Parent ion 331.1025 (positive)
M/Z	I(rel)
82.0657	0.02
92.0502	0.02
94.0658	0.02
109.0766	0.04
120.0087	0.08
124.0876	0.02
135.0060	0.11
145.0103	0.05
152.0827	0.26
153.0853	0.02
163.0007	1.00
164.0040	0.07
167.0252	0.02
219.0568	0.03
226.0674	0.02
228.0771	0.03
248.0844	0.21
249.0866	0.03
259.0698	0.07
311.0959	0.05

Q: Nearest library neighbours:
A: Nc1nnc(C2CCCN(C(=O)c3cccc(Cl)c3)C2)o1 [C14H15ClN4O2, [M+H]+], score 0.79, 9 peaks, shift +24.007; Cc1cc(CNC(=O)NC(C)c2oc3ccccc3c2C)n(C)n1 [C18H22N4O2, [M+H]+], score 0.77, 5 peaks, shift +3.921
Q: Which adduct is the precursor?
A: [M+H]+
Q: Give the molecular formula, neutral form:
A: C13H13F3N4O3
Q: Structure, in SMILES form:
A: Nc1nnc(C2CCCN(C(=O)c3ccoc3C(F)(F)F)C2)o1
Q: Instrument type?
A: Bruker timsTOF Pro 2
Q: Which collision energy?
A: 40 eV
